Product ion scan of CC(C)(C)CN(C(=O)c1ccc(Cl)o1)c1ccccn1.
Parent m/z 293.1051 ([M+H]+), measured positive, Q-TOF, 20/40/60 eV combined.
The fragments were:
mz <- c(78.0345, 121.0401, 128.9742, 159.0558, 187.0506, 223.0272, 257.1290, 293.1057)
intensity <- c(44, 82, 41, 18, 100, 26, 23, 38)
ion <- c("C5H4N+", "C6H5N2O+", "C5H2ClO2+", "C9H7N2O+", "C10H7N2O2+", "C10H8ClN2O2+", "C15H17N2O2+", "C15H18ClN2O2+")
